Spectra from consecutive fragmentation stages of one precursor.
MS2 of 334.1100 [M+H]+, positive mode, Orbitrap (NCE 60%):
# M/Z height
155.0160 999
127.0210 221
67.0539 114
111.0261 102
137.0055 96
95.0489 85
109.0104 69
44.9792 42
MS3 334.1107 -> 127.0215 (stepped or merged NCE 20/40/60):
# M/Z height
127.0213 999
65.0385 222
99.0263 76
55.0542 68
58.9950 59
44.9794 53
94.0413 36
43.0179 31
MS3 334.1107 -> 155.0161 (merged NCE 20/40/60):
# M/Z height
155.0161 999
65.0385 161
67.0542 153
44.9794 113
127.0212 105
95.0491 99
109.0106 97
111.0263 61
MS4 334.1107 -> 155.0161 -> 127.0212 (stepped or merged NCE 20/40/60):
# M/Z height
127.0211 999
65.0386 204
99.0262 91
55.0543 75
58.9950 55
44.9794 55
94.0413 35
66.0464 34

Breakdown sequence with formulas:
C17H20NO4S+ -(C11H13NO3)-> C6H7OS+
C17H20NO4S+ -(C10H13NO2)-> C7H7O2S+ -(CO)-> C6H7OS+
formula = C17H19NO4S
smiles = Cc1sc(C(=O)O)cc1CN(C)CC1COc2ccccc2O1
